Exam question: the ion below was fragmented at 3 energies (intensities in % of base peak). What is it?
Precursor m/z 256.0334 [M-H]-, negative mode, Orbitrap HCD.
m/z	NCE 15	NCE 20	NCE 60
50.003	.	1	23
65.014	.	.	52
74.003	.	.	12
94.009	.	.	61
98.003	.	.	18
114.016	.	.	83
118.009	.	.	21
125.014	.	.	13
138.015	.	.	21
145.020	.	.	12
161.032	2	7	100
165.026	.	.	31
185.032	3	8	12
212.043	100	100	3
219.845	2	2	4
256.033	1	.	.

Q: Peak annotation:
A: 212.043 C9H5F3N3-, 125.014 C8HN2-, 74.003 C5N-, 65.014 C3HN2-, 50.003 C3N-
Q: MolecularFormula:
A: C10H6F3N3O2
Q: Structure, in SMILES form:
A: O=C(O)c1ccn(-c2ccc(C(F)(F)F)cn2)n1
